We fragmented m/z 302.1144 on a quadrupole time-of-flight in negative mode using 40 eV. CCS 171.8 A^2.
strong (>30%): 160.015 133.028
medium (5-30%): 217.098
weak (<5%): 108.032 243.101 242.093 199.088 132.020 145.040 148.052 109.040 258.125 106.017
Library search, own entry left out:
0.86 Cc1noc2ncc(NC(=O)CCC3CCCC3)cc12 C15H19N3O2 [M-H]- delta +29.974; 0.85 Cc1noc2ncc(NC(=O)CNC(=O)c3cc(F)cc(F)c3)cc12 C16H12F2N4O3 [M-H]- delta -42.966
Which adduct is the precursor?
[M-H]-
Calc. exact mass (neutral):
303.1219
Formula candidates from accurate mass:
C15H17N3O4 (-0.8 ppm), C7H19ClFN7O3 (-1.7 ppm), C11H24F2NO2PS (-5.5 ppm), C7H22ClN7O2S (-9.1 ppm); 36 CHNOPSFCl formulas within 10 ppm
Best-fit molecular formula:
C15H17N3O4
Top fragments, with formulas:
217.098 C12H13N2O2-; 160.015 C7H2N3O2-; 133.028 C8H5O2-
Annotated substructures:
carboxylic acid, amide, pyridine
SMILES:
c1nc2onc(C)c2cc1NC(=O)C1CCCC(C(=O)O)C1
